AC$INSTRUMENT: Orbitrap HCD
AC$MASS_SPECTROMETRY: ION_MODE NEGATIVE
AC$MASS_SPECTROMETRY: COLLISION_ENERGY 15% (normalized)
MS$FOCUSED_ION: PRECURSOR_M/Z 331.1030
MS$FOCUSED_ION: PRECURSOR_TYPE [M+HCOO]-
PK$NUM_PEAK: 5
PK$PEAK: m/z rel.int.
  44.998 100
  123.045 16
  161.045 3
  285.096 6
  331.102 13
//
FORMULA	C13H18O7
SMILES	OCc1ccc(OC2OC(CO)C(O)C(O)C2O)cc1
NAME	Gastrodin
